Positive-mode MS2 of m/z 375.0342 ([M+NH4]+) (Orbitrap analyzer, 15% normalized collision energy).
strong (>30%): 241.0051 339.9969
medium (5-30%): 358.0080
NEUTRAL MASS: 357.0005
FORMULA: C12H14Cl2FNO4S
PRECURSOR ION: C12H18Cl2FN2O4S+
FRAGMENTS: 358.0080 C12H15Cl2FNO4S+, 339.9969 C12H13Cl2FNO3S+
NEUTRAL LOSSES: H3N (ammonia from the adduct) to 358.0080
NAME: Florfenicol
SMILES: CS(=O)(=O)c1ccc(C(O)C(CF)NC(=O)C(Cl)Cl)cc1
